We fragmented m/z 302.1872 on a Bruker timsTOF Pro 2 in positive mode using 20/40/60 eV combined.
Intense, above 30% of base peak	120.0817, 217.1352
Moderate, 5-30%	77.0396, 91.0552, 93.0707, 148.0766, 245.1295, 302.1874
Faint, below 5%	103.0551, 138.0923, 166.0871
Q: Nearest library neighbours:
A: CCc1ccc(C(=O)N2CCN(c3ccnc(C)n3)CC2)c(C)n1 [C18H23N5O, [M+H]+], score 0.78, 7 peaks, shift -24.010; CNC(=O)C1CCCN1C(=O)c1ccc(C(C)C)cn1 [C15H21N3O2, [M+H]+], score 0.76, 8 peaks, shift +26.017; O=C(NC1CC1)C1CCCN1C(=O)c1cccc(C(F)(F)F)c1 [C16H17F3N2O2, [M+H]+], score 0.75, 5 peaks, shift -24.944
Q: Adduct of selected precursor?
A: [M+H]+
Q: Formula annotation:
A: C17H23N3O2
Q: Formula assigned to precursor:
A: C17H24N3O2+
Q: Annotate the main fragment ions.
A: 245.1295 C14H17N2O2+; 217.1352 C13H17N2O+; 166.0871 C9H12NO2+; 148.0766 C9H10NO+; 138.0923 C8H12NO+; 120.0817 C8H10N+; 91.0552 C7H7+
Q: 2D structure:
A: C1(NC(=O)C2CCCN2C(=O)c2cccc(C(C)C)n2)CC1
